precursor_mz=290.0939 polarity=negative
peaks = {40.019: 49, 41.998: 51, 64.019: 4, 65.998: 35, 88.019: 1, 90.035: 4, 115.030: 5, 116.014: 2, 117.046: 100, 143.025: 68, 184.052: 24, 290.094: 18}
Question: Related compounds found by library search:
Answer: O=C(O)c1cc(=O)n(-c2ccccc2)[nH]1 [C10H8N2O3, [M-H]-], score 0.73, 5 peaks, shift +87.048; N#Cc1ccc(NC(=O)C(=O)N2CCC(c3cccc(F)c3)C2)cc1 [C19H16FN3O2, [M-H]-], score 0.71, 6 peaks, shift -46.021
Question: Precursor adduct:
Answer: [M-H]-
Question: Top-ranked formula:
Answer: C17H13N3O2
Question: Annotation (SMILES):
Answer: N#Cc1cccc(NC(=O)C2=NOC(c3ccccc3)C2)c1
Question: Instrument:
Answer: Orbitrap ID-X, MSn scans merged into one pseudo-MS2
Question: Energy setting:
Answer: merged NCE 15/20/40/60
